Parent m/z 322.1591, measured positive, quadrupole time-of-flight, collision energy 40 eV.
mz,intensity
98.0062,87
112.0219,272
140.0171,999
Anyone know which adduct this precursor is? [M+H]+
Formula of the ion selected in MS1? C16H24N3O2S+
What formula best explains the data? C16H23N3O2S
State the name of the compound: 1'-[3-(1,3-thiazol-2-yl)propanoyl]-[1,4'-bipiperidin]-2-one
Inferred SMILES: O=C(CCc1nccs1)N1CCC(N2CCCCC2=O)CC1
